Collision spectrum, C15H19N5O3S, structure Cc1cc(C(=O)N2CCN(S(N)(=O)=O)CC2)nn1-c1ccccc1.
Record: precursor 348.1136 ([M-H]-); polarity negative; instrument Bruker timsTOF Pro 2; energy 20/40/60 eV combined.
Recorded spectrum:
- large (> 30 %): 77.9662 [NO2S-],116.0509,348.1141 [C15H18N5O3S-]
- medium (5–30 %): 157.0771 [C10H9N2-],269.1412 [C15H17N4O-]
- small (≤ 5 %): 78.9741 [HNO2S-],79.9817 [H2NO2S-],121.0077 [C2H5N2O2S-],200.0833 [C11H10N3O-],226.0981
